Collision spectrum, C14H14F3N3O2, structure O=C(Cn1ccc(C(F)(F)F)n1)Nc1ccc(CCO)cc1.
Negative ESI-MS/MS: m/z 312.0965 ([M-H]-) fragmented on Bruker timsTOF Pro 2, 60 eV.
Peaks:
{"ms2": [[68.9960,18,"CF3-"],[79.0301,4,"C4H3N2-"],[82.0103,31],[87.0056,16],[89.0149,25,"C5HN2-"],[109.0214,19],[118.0667,3,"C8H8N-"],[129.0272,46,"C5H3F2N2-"],[135.0180,100,"C4H2F3N2-"],[136.0751,3,"C8H10NO-"]]}
